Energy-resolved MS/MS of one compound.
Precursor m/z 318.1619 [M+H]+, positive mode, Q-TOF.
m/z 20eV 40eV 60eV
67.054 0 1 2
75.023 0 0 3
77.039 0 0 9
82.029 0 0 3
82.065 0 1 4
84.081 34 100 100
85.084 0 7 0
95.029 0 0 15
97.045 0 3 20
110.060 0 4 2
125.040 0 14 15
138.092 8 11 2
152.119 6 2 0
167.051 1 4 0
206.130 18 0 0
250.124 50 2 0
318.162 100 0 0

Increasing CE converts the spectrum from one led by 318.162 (C17H21FN3O2+) to one led by 84.081 (C5H10N+).
List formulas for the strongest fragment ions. 250.124 C14H17FNO2+; 125.040 C7H6FO+; 97.045 C6H6F+; 95.029 C6H4F+; 84.081 C5H10N+. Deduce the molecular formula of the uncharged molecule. C17H20FN3O2. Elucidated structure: O(CCC(=O)N1CCCC(n2cccn2)C1)c1ccccc1F. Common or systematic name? 3-(2-fluorophenoxy)-1-[3-(1H-pyrazol-1-yl)piperidin-1-yl]propan-1-one.
